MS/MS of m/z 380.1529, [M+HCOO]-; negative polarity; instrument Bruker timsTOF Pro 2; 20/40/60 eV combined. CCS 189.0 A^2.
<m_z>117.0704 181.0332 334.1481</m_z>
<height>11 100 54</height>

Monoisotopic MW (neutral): 335.1555. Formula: C18H25NO3S. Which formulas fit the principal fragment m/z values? 334.1481 C18H24NO3S-, 181.0332 C9H9O2S-, 117.0704 C9H9-. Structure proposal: CC1CCCC(C)C1NC(=O)C1CCS(=O)(=O)c2ccccc21.
